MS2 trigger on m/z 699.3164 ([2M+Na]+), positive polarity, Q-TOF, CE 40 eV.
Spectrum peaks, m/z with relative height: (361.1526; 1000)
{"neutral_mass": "338.1630", "formula": "C20H22N2O3", "fragments": "361.1526 C20H22N2NaO3+", "rdbe": "11"}
